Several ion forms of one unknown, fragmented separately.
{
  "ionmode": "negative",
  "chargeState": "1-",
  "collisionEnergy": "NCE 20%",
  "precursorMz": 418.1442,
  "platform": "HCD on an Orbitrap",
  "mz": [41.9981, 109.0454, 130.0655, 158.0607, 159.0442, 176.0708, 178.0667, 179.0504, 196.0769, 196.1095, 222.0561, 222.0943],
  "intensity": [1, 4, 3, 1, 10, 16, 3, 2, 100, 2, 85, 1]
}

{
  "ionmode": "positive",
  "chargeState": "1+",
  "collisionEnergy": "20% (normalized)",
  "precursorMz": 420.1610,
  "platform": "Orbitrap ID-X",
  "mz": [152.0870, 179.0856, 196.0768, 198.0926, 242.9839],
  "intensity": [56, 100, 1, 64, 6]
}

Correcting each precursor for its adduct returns 419.1515 from 418.1442 as [M-H]-; 419.1537 from 420.1610 as [M+H]+.
What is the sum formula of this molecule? C25H22FNO4. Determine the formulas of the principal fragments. from the [M-H]- precursor, 176.0708 C10H10NO2-, 159.0442 C10H7O2-, 130.0655 C9H8N-, 109.0454 C7H6F-. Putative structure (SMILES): CC(Cc1ccccc1F)(NC(=O)OCC1c2ccccc2-c2ccccc21)C(=O)O.
